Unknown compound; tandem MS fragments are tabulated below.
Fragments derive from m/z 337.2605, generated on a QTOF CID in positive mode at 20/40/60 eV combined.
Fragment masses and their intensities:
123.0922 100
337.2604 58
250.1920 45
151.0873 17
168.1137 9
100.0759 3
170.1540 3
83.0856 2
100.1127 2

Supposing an [M+H]+ ion, M works out to 337.2605 - 1.0073 = 336.2532 Da.
Q: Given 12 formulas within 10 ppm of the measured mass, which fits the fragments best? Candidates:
C18H32N4O2 +2.1 ppm, 100%
C11H29FN10O +6.7 ppm, 31%
C23H32N2 -9.9 ppm, 57%
Fragment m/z 250.1920 (C14H24N3O+) is derivable from C18H32N4O2 only; C23H32N2 lacks the atoms for it.
Assigned: C18H32N4O2; ppm error +2.1; rings + double bonds 5.
Fragment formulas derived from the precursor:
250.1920 C14H24N3O+, loss of morpholine (C4H9NO)
168.1137 C8H14N3O+, loss of C10H19NO
151.0873 C8H11N2O+, loss of C10H22N2O
123.0922 C7H11N2+, loss of C11H22N2O2
100.0759 C5H10NO+, loss of C13H23N3O; methylene-morpholinium
Fragmentation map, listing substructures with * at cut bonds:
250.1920 *C(CNC(=O)Cc1c(C)nn(C)c1C)CC(C)C
168.1137 *NC(=O)Cc1c(C)nn(C)c1C
151.0873 *C(=O)Cc1c(C)nn(C)c1C
123.0922 *Cc1c(C)nn(C)c1C
This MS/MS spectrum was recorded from Cc1nn(C)c(C)c1CC(=O)NCC(CC(C)C)N1CCOCC1, which has the formula C18H32N4O2.
